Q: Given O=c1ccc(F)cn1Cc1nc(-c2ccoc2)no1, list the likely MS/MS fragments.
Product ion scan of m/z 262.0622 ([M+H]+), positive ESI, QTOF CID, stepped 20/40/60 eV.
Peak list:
weak [<5%]: 71.030
medium [5-30%]: 78.035	96.025 [C5H3FN+]
strong [>30%]: 98.041 [C5H5FN+]	126.036 [C6H5FNO+]	154.031
